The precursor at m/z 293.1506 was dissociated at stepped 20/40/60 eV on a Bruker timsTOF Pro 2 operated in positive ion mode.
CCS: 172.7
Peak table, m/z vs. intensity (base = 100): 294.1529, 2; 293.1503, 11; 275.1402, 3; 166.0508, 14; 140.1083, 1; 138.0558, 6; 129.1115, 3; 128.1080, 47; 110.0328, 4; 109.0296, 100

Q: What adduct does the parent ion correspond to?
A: [M+H]+
Q: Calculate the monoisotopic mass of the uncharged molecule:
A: 292.1423
Q: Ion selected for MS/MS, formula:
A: C15H21N2O4+
Q: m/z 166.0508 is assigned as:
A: C8H8NO3+
Q: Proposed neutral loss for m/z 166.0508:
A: C7H13NO
Q: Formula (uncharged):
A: C15H20N2O4
Q: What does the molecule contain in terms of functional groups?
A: amide; furan
Q: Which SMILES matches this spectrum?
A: Cc1occc1C(=O)NCC(=O)N1CC2(CCOCC2)C1
